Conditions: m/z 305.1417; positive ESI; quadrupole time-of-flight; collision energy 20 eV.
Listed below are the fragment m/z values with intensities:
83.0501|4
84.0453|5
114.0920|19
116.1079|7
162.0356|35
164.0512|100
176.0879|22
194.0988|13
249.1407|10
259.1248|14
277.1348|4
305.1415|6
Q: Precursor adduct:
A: [M+H]+
Q: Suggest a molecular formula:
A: C15H17FN4O2
Q: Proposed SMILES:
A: c1cc(F)ccc1-n1cc(C(=O)N2CC(C)OC(C)C2)nn1
